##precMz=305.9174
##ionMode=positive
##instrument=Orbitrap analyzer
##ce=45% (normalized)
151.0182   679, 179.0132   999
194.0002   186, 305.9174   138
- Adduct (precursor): [M+H]+
- Neutral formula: C9H5ClINO
- Structure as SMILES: Oc1c(I)cc(Cl)c2cccnc12
- Which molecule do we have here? clioquinol
